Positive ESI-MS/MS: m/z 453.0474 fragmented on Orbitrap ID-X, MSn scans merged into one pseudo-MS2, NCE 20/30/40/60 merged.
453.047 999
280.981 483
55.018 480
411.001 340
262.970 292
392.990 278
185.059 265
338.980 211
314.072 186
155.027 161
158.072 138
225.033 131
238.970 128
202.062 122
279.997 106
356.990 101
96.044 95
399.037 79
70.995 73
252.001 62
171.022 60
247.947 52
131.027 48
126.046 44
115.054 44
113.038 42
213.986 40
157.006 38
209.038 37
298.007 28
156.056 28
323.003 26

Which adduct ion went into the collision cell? [M+H]+
Neutral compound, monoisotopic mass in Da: 452.0405
Which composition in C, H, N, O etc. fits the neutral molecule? C19H21BrN2O4S
Fragment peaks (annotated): 411.001 C16H16BrN2O4S+; 392.990 C16H14BrN2O3S+; 280.981 C12H10BrO3+; 262.970 C12H8BrO2+; 55.018 C3H3O+
Structure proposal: COc1ccc(Br)cc1C1C(C(=O)OC(C)C)=C(C)N=C2SCCC(=O)N21
